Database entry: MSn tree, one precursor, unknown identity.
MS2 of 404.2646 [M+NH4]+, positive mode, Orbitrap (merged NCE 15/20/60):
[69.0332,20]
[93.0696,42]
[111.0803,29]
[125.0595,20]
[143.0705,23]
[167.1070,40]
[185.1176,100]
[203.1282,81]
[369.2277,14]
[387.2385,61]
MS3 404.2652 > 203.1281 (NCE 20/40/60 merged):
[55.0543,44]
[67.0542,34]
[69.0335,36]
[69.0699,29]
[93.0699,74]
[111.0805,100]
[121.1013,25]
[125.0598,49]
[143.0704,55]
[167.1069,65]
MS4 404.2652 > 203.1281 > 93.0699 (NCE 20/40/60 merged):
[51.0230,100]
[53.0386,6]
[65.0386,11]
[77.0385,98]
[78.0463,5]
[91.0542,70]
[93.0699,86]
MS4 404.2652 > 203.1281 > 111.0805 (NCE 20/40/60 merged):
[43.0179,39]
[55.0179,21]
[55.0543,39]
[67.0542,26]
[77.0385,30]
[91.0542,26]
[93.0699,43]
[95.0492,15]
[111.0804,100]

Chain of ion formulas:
C20H38NO7+ -(C10H19NO3)-> C10H19O4+ -(C3H10O4)-> C7H9+
C20H38NO7+ -(C10H19NO3)-> C10H19O4+ -(C3H8O3)-> C7H11O+
{"formula": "C20H34O7", "class": "Dicarboxylic acids and derivatives", "smiles": "CC(O)CC1CCC(C(C)C(=O)OC(C)CC2CCC(C(C)C(=O)O)O2)O1"}
